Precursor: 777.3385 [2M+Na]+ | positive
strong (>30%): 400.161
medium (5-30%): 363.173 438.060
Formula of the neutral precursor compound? C22H23N3O3
MS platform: Bruker timsTOF Pro 2
Collision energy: 20 eV
Collision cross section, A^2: 284.6
